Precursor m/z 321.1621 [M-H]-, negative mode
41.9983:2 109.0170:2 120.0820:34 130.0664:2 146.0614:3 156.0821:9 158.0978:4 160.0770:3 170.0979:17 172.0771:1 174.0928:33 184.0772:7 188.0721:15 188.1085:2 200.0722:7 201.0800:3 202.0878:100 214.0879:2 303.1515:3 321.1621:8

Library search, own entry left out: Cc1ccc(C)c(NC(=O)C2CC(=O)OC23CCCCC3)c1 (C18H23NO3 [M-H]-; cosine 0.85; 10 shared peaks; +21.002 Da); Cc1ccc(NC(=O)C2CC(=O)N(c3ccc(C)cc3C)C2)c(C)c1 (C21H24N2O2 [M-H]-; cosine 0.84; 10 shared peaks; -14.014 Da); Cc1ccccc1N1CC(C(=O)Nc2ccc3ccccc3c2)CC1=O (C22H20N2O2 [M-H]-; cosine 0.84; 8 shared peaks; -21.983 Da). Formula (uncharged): C20H22N2O2. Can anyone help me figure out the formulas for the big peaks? 202.0878 C12H12NO2-; 188.0721 C11H10NO2-; 174.0928 C11H12NO-; 170.0979 C12H12N-; 120.0820 C8H10N-. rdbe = 11. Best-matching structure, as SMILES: C1C(=O)N(Cc2ccccc2)CC1C(=O)Nc1c(C)cccc1C. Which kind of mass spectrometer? Orbitrap ID-X. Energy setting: 45% (normalized).
